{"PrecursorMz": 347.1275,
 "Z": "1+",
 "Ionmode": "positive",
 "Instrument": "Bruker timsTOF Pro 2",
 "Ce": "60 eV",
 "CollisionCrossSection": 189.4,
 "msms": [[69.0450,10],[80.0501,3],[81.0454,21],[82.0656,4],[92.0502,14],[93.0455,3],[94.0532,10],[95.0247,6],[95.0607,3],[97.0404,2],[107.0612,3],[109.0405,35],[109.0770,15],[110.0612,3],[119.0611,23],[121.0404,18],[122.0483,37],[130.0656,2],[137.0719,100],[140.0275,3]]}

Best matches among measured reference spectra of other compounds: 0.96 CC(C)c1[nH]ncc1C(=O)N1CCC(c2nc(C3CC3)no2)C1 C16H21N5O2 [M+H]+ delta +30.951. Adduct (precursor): [M+H]+. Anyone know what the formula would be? C17H19ClN4O2. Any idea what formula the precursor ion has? C17H20ClN4O2+. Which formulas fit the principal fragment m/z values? 119.0611 C7H7N2+, 109.0405 C5H5N2O+, 81.0454 C4H5N2+. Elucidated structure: c1n[nH]c(C(C)C)c1C(=O)NC1CCN(c2cccc(Cl)c2)C1=O. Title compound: N-[1-(3-chlorophenyl)-2-oxopyrrolidin-3-yl]-5-(propan-2-yl)-1H-pyrazole-4-carboxamide.
